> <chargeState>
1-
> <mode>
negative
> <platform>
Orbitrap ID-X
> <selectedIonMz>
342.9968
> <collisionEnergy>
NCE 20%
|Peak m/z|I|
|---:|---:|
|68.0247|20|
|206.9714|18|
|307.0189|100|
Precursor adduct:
[M+Cl]-
Formula:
C12H13BrN4O
Detected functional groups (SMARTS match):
amide; benzene ring; aryl bromide
Substance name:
3-Bromo-N-(2-[1,2,4]triazol-1-yl-propyl)-benzamide
Which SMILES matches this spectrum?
CC(CNC(=O)c1cccc(Br)c1)n1cncn1
